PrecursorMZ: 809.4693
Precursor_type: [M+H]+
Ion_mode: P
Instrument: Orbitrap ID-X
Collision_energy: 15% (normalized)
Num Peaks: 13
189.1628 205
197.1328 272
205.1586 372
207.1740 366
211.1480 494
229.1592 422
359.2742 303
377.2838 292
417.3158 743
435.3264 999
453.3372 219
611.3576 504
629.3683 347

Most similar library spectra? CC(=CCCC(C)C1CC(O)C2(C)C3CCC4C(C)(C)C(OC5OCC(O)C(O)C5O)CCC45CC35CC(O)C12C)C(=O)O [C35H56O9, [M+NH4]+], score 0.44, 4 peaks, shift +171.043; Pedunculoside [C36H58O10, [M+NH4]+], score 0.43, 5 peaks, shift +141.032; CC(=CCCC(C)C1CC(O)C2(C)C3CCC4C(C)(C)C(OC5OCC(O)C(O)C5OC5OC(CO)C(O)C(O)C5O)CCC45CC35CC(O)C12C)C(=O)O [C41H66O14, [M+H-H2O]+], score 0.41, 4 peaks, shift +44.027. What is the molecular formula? C43H68O14. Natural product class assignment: Terpenoids > Triterpenoids. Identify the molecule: Gymnemic acid II. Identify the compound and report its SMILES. CCC(C)C(=O)OC1C(O)C2(COC(C)=O)C(O)CC3(C)C(=CCC4C5(C)CCC(OC6OC(C(=O)O)C(O)C(O)C6O)C(C)(CO)C5CCC43C)C2CC1(C)C. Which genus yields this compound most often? Gymnema.
